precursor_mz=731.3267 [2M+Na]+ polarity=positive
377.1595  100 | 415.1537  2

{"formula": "C19H22N4O3", "fragments": "377.1595 C19H22N4NaO3+", "instrument": "Bruker timsTOF Pro 2", "collision_energy": "60 eV", "ccs": "261.0"}
